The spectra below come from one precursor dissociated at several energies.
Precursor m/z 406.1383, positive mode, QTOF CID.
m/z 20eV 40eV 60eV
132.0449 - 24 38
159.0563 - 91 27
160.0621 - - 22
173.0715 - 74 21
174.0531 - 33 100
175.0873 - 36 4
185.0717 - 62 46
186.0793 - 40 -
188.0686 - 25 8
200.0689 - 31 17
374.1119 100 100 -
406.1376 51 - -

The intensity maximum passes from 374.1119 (C19H15F3N3O2+) at low energy to 174.0531 (C8H7F3N+) at high energy.
{"adduct": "[M+H]+", "fragments": "374.1119 C19H15F3N3O2+; 200.0689 C10H9F3N+; 188.0686 C9H9F3N+; 186.0793 C11H10N2O+; 174.0531 C8H7F3N+; 173.0715 C10H9N2O+; 160.0621 C9H8N2O+; 132.0449 C8H6NO+", "formula": "C20H18F3N3O3", "smiles": "COCc1nc2cc(NC3CCN(c4ccc(C(F)(F)F)cc4)C3=O)ccc2o1", "name": "3-{[2-(methoxymethyl)-1,3-benzoxazol-5-yl]amino}-1-[4-(trifluoromethyl)phenyl]pyrrolidin-2-one"}
